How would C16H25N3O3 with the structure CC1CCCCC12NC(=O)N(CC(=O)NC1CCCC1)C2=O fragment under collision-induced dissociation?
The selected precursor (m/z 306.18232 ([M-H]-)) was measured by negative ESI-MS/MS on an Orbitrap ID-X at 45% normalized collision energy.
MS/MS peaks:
41.99792	100	CNO-
84.00826	7	C3H2NO2-
138.09109	3	C8H12NO-
139.08649	8	C7H11N2O-
141.10217	19	C7H13N2O-
167.08121	12	C8H11N2O2-
178.08578	4	C10H12NO2-
181.09679	21	C9H13N2O2-
195.11230	16	C10H15N2O2-
249.11011	2	C12H15N3O3-
263.17447	12	C15H23N2O2-
306.18002	46	C16H24N3O3-
